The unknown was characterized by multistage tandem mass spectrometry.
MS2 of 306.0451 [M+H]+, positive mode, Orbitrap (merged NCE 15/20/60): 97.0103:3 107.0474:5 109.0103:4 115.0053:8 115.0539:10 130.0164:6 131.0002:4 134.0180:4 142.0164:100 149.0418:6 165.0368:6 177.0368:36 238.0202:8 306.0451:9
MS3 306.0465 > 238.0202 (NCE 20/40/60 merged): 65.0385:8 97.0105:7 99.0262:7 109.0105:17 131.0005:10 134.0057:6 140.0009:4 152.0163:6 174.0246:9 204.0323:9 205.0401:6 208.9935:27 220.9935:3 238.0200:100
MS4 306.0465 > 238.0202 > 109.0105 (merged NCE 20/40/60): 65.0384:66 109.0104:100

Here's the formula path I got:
C14H13ClN3OS+ -(C4H4O)-> C10H9ClN3S+ -(C4H4ClN3)-> C6H5S+
1. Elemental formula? C14H12ClN3OS
2. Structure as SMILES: C(CNc1ncc(Cl)cn1)(c1ccsc1)c1ccco1
